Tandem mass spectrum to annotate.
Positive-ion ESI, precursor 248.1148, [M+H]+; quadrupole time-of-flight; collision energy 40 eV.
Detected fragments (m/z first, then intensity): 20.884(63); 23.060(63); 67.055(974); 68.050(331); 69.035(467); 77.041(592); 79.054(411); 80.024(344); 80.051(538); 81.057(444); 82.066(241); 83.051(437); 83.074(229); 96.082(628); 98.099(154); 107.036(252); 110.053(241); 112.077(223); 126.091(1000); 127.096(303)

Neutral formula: C11H13N5O2
Predicted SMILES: N#Cc1ncn(CC(=O)N2CC(O)(C3CC3)C2)n1
